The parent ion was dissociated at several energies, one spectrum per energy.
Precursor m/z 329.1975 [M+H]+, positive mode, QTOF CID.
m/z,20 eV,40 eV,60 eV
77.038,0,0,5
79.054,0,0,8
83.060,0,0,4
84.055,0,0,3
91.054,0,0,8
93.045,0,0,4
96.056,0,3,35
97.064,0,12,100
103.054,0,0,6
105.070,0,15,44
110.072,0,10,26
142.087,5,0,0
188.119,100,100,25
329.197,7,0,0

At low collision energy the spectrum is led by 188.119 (C11H14N3+); at high energy, 97.064 (C6H9O+) takes over.
{"fragments": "188.119 C11H14N3+, 110.072 C5H8N3+, 105.070 C8H9+, 97.064 C6H9O+, 96.056 C4H6N3+", "formula": "C18H24N4O2", "smiles": "CC(C)(C)C(=O)NCC(=O)Nc1cc(CCc2ccccc2)n[nH]1", "name": "2,2-dimethyl-N-({[3-(2-phenylethyl)-1H-pyrazol-5-yl]carbamoyl}methyl)propanamide"}
